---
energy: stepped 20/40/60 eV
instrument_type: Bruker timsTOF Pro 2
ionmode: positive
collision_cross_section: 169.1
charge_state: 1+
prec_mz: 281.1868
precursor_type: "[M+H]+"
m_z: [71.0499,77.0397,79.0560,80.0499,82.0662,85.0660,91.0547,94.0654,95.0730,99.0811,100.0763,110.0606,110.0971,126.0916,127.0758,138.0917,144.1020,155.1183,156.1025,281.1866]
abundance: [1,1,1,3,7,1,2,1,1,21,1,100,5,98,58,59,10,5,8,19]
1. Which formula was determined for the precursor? C15H25N2O3+
2. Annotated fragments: 138.0917 C8H12NO+, 127.0758 C7H11O2+, 126.0916 C7H12NO+, 110.0606 C6H8NO+, 99.0811 C6H11O+
3. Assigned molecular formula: C15H24N2O3
4. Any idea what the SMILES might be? CCc1noc(CC)c1CNC(=O)C1CCCOC1C
5. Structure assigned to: N-[(3,5-diethyl-1,2-oxazol-4-yl)methyl]-2-methyloxane-3-carboxamide
